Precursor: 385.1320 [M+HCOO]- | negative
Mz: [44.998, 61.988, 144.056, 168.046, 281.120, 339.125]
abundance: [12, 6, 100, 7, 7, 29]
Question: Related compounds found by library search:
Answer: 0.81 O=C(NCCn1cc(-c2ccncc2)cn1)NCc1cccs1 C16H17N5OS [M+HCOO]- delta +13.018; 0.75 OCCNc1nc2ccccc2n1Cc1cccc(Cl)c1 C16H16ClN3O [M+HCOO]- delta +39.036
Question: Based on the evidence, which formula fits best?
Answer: C18H17FN4O2
Question: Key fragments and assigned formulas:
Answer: 339.125 C18H16FN4O2-
Question: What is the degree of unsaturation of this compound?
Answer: 12
Question: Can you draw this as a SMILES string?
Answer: O=C(COc1ccc(F)cc1)NCCn1cc(-c2ccncc2)cn1
Question: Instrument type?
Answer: Orbitrap ID-X
Question: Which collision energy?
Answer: NCE 20
